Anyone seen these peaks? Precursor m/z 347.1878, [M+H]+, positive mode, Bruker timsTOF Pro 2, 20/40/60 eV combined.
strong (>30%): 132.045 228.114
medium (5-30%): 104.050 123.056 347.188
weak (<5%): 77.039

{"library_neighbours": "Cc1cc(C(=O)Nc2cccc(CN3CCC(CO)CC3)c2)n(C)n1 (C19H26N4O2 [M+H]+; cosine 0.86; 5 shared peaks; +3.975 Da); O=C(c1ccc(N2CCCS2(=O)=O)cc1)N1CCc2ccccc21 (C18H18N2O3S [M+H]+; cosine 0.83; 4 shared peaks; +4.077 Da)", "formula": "C21H22N4O", "groups": "amide; aniline nitrogen; benzene ring; pyrazole", "smiles": "Cc1cc(C(=O)Nc2ccccc2CN2CCc3ccccc32)n(C)n1", "name": "N-{2-[(2,3-dihydro-1H-indol-1-yl)methyl]phenyl}-1,3-dimethyl-1H-pyrazole-5-carboxamide"}
